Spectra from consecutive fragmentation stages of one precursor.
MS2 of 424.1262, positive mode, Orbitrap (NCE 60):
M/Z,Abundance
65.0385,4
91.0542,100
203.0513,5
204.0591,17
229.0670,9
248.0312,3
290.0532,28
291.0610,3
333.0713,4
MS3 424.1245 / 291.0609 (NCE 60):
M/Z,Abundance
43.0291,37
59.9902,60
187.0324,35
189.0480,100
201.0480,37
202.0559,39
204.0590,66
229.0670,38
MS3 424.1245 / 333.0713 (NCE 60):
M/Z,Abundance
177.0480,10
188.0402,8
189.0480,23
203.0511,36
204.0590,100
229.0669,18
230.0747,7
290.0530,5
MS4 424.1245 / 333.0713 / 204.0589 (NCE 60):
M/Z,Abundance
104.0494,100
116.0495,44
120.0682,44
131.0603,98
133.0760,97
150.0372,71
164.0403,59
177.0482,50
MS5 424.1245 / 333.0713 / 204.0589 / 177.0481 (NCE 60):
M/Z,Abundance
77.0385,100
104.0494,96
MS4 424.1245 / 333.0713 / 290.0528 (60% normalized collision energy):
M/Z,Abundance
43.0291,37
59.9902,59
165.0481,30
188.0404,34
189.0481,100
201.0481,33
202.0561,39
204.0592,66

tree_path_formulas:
C21H22N5OS2+, minus C7H7 gives C14H15N5OS2+, minus C4H5N2OS gives C10H10N3S+, minus CHN gives C9H9N2S+
C21H22N5OS2+, minus C7H7 gives C14H15N5OS2+, minus C2H3O gives C12H12N5S2+
Adduct: [M+H]+
Formula: C21H21N5OS2
Smiles: CC(=O)CSc1nnc(-c2sc3nc(C)cc(C)c3c2N)n1Cc1ccccc1
